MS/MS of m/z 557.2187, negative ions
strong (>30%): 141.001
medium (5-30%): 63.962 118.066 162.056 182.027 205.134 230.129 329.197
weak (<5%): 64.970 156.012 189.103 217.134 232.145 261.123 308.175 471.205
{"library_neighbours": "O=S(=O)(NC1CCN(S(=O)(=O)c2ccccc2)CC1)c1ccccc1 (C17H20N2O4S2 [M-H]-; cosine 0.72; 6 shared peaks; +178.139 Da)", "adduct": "[M-H]-", "neutral_mass": "558.2261", "formula": "C26H34N6O6S", "smiles": "NC(N)=NCCCCC(=O)Nc1ccc(CC(NC(=O)C2CCCN2S(=O)(=O)c2ccccc2)C(=O)O)cc1", "instrument": "Orbitrap ID-X", "collision_energy": "NCE 45%"}
